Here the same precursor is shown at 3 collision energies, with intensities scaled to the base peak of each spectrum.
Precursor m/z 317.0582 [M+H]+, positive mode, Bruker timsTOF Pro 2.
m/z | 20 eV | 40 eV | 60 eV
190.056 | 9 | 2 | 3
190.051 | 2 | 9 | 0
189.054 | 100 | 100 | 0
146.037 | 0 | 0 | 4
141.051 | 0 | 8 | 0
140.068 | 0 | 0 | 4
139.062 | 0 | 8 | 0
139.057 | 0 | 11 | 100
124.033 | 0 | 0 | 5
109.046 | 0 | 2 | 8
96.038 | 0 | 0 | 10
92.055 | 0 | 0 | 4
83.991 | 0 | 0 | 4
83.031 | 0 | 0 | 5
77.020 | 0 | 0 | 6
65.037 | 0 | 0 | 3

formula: C13H11F3N2O2S
smiles: c1(C(NC(=O)c2cscn2)C(F)(F)F)ccc(OC)cc1
